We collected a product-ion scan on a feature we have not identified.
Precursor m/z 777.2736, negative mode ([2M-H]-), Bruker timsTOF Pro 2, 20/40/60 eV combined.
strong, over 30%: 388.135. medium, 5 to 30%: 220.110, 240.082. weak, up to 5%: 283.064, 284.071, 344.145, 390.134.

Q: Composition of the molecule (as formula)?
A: C19H23N3O4S
Q: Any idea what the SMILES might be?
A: Cc1ccccc1CS(=O)(=O)NC1CCN(c2ccc(C(=O)O)cn2)CC1
